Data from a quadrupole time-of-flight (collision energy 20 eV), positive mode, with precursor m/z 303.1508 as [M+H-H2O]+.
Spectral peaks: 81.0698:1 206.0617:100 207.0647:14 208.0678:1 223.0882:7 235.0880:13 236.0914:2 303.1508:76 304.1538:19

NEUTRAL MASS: 320.1536
FRAGMENTS: 235.0880 C12H12FN2O2+, 223.0882 C11H12FN2O2+, 206.0617 C11H9FNO2+
FORMULA: C17H21FN2O3
RDBE: 8
SMILES: CC1(O)CCN(C(=O)c2cc(N3CCCC3=O)ccc2F)CC1
